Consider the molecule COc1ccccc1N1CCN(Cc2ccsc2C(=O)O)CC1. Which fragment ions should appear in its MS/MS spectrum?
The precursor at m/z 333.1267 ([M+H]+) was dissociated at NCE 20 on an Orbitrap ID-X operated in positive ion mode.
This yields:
+++ (> 30 %): 333.1265 [C17H21N2O3S+]. ++ (5–30 %): 150.0913 [C9H12NO+] 192.1255 [C11H16N2O+].
